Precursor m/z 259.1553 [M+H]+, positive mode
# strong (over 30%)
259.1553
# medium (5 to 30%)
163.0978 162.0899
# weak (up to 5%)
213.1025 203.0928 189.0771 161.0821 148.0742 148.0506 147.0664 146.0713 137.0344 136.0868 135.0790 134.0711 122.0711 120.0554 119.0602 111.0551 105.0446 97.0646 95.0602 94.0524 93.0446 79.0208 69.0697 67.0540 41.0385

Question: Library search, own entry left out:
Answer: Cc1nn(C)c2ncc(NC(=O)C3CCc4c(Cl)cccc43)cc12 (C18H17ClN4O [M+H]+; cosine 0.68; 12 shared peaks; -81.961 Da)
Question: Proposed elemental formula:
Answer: C14H18N4O
Question: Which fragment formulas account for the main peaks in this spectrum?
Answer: 203.0928 C10H11N4O+; 189.0771 C9H9N4O+; 163.0978 C8H11N4+; 162.0899 C8H10N4+; 148.0742 C7H8N4+
Question: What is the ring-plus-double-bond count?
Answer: 8
Question: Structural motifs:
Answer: amide, pyridine, pyrazole
Question: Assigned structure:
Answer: Cc1nn(C)c2ncc(NC(=O)C3CC3(C)C)cc12
Question: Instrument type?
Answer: Orbitrap ID-X
Question: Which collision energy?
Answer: NCE 15/20/45/60 merged
